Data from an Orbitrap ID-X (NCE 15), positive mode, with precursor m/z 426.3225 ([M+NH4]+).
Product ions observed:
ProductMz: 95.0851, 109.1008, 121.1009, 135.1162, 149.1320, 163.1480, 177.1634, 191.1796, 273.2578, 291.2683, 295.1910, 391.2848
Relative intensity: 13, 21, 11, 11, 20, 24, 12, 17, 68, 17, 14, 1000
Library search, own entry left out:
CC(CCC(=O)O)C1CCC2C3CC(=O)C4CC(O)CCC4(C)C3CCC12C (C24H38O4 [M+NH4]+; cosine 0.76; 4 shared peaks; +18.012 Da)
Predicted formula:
C24H40O5
Top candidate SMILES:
C=C1CCC2C(C)(C)C(O)CCC2(C)C1CCC(C)CCOC(=O)CCC(=O)O
